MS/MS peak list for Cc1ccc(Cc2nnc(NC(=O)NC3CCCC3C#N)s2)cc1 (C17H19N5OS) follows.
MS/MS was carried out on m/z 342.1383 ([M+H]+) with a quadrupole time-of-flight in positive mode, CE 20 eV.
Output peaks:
206.0764: 100, 342.1400: 42, 232.0545: 18, 191.0647: 14, 207.0757: 5, 174.0363: 5, 114.0113: 4, 174.0402: 3, 208.0722: 2
Collision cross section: 188.4
